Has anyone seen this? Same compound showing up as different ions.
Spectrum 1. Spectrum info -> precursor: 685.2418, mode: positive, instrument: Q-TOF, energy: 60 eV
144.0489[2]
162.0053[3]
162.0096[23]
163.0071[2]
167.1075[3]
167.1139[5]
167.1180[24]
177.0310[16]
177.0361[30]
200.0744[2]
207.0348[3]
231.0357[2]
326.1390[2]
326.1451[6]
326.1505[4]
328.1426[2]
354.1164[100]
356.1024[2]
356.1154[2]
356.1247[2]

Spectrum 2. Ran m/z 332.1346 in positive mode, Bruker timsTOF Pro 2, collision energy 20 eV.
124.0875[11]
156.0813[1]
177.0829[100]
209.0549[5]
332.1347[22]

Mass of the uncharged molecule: 331.1263 from 685.2418 as [2M+Na]+, 331.1273 from 332.1346 as [M+H]+.
formula: C16H18FN5S
fragments: from the [2M+Na]+ precursor, 354.1164 C16H18FN5NaS+; 162.0096 C5H5N3NaS+
smiles: C=CCn1c(C)nnc1SCc1nc2cc(F)ccc2n1CC
